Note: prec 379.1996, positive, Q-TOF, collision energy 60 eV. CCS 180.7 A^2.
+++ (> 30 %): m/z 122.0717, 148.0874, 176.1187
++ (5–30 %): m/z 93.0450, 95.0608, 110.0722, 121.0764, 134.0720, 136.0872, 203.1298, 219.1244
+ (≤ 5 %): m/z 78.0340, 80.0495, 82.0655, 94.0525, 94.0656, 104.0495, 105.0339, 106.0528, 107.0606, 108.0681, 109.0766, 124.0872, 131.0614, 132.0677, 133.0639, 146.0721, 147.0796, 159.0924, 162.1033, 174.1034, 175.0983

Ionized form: [M+H]+. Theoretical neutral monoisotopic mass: 378.1917. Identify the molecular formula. C19H22N8O. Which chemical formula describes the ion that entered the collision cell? C19H23N8O+. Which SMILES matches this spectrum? Cc1ccc(N2CCCC(NC(=O)Cn3nnc(-c4ccccc4)n3)C2)nn1. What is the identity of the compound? N-[1-(6-methylpyridazin-3-yl)piperidin-3-yl]-2-(5-phenyl-2H-1,2,3,4-tetrazol-2-yl)acetamide.
